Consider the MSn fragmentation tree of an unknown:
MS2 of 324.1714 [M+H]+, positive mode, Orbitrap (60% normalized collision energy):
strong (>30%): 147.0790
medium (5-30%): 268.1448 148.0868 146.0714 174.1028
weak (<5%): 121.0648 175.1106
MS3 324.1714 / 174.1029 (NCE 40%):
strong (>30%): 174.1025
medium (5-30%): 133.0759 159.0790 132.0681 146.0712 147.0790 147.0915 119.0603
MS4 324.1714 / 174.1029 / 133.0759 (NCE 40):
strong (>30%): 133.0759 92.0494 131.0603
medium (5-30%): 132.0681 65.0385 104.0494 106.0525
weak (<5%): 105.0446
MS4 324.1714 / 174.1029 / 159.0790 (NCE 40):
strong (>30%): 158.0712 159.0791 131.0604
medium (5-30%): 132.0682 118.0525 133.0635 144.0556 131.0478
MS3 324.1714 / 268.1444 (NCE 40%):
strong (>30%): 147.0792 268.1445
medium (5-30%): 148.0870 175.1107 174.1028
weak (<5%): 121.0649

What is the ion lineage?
C19H22N3O2+, minus C9H10O2 gives C10H12N3+, minus C2H3N gives C8H9N2+
C19H22N3O2+, minus C9H10O2 gives C10H12N3+, minus CH3 gives C9H9N3+
C19H22N3O2+, minus C3H4O gives C16H18N3O+
1. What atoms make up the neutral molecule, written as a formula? C19H21N3O2
2. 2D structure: CCC(=O)N=c1n(C)c2ccccc2n1CCOc1ccccc1
